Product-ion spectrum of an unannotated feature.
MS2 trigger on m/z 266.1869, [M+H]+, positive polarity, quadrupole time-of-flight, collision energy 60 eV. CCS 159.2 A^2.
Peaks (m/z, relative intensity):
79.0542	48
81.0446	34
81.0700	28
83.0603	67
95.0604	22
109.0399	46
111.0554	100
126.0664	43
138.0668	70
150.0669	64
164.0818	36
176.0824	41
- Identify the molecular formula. C14H23N3O2
- What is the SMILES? CC(C)C1(CO)CCCN(c2nccn(C)c2=O)C1
